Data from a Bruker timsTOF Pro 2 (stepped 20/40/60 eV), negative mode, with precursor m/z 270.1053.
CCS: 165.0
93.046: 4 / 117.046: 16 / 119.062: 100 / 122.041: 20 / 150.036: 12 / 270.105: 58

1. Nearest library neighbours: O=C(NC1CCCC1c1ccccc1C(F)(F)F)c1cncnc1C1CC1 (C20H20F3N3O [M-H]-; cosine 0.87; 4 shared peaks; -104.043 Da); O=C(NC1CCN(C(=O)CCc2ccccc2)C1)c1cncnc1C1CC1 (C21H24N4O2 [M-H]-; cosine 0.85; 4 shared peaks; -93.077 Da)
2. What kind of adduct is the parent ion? [M-H]-
3. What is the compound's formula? C15H14FN3O
4. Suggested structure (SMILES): O=C(NCc1ccc(F)cc1)c1cncnc1C1CC1
